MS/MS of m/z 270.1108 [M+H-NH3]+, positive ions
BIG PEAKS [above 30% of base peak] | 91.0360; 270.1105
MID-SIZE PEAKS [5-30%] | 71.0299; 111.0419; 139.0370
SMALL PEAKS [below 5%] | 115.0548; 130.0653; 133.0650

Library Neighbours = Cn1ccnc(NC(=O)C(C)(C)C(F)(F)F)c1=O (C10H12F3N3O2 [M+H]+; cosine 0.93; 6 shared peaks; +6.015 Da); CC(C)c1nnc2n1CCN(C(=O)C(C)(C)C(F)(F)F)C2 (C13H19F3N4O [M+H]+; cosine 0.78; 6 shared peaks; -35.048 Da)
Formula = C14H17F3N2O
Name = N-[(1R,2R)-1-amino-2,3-dihydro-1H-inden-2-yl]-3,3,3-trifluoro-2,2-dimethylpropanamide
Smiles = FC(F)(F)C(C)(C)C(=O)NC1Cc2ccccc2C1N
Instrument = Bruker timsTOF Pro 2
Collision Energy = 20/40/60 eV combined
Ccs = 166.0
